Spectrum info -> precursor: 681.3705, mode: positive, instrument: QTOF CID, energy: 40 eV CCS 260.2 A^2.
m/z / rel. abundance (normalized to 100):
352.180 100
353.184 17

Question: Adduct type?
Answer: [2M+Na]+
Question: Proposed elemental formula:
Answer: C19H24FN3O
